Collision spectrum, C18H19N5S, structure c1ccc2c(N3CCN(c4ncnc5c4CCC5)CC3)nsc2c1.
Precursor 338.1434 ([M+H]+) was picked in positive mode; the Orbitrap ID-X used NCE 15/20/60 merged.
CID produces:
> 30 % | 162.1024 [C9H12N3+]; 338.1430 [C18H20N5S+]
5–30 % | 135.0915; 177.0480 [C9H9N2S+]; 203.0636 [C11H11N2S+]
≤ 5 % | 107.0602 [C6H7N2+]
